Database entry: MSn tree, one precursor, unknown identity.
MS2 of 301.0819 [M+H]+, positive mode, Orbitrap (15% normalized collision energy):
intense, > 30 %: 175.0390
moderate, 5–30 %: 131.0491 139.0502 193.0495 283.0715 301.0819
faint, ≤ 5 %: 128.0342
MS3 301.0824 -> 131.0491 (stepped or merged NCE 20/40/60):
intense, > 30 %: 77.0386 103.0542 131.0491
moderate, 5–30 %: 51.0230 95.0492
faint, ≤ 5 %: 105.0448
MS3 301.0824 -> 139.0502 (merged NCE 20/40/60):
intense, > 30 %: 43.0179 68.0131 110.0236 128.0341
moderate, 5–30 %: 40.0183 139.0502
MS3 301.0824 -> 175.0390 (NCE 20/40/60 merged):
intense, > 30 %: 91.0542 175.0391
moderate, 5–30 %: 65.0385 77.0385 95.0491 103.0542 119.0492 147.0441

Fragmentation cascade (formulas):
C15H13N2O5+ -(C6H6N2O4)-> C9H7O+
C15H13N2O5+ -(C9H6O3)-> C6H7N2O2+
C15H13N2O5+ -(C5H6N2O2)-> C10H7O3+
Deduce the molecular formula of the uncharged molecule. C15H12N2O5
In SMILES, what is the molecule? Cc1ocnc1C(=O)NCc1c(C(=O)O)oc2ccccc12
